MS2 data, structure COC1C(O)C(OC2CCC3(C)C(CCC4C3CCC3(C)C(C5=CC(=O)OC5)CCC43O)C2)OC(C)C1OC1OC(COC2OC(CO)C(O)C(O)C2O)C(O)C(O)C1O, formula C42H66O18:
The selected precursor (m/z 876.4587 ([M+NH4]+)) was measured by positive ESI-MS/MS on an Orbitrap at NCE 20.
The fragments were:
77.059 (17)
85.028 (100)
99.044 (18)
111.044 (26)
117.054 (14)
127.039 (13)
129.054 (65)
143.070 (12)
145.049 (30)
161.081 (11)
163.060 (13)
273.097 (22)
323.134 (32)
339.232 (36)
357.242 (22)
375.253 (96)
